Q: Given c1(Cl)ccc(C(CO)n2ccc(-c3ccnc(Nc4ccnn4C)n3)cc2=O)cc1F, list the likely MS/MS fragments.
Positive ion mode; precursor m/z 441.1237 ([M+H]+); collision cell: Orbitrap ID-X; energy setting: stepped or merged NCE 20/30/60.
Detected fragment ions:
(109.0447 0.15); (120.0368 0.04); (125.0152 0.20); (137.0398 0.04)
(153.0103 0.06); (155.0058 0.16); (172.0509 0.02); (173.0167 0.21)
(189.0773 0.03); (201.0774 0.09); (225.0779 0.05); (226.0857 0.08)
(242.1041 0.02); (269.1150 1.00); (441.1237 0.04)
